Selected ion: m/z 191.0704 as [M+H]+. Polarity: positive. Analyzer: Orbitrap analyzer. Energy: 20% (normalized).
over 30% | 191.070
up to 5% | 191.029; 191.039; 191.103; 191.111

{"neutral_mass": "190.0630", "formula": "C11H10O3"}
